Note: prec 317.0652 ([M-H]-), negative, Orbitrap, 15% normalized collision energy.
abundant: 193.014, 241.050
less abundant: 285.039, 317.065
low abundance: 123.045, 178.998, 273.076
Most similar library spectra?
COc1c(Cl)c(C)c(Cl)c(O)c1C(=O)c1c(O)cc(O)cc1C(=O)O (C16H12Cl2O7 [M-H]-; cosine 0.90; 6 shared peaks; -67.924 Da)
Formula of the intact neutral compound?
C16H14O7
Q: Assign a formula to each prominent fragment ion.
285.039 C15H9O6-; 241.050 C14H9O4-; 193.014 C9H5O5-
Anyone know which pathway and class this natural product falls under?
Polyketides > Aromatic polyketides
Key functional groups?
ester; ketone; phenol; methoxy; benzene ring
What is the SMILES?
COC(=O)c1cc(O)cc(O)c1C(=O)c1c(O)cc(C)cc1O
Identity:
methyl 2-(2,6-dihydroxy-4-methylbenzoyl)-3,5-dihydroxybenzoate
What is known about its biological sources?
Aspergillus wentii
